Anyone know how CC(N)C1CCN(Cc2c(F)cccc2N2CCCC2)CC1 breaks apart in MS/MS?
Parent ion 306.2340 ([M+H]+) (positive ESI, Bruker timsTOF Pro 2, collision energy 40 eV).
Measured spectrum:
109.046:5[C7H6F+] 136.056:13[C8H7FN+] 176.088:4[C11H11FN+] 178.103:100[C11H13FN+]
